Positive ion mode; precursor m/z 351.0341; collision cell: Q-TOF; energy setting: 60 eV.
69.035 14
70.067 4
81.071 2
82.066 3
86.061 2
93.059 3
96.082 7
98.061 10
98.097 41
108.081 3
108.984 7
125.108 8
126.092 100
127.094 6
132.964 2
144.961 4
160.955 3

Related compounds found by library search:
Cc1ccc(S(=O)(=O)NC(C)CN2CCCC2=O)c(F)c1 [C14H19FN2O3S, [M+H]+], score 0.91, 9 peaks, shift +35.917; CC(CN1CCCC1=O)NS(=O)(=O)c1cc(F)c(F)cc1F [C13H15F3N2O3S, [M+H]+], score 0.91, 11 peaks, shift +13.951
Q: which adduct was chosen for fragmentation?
[M+H]+
So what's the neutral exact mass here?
350.0259
Possible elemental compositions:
C13H16Cl2N2O3S (+2.7 ppm), C12H10F4N4S2 (-4.2 ppm), C12H2F4N8O (-5.6 ppm), C14H6ClF3N6 (-7.5 ppm); 148 CHNOPSFCl formulas within 10 ppm
So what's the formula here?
C13H16Cl2N2O3S
Give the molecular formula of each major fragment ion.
126.092 C7H12NO+, 98.097 C6H12N+, 69.035 C4H5O+
Key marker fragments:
70.067 = pyrrolinium (proline/pyrrolidine immonium)
Which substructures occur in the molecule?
lactam, sulfonamide, benzene ring, aryl chloride
2D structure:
CC(CN1CCCC1=O)NS(=O)(=O)c1c(Cl)cccc1Cl
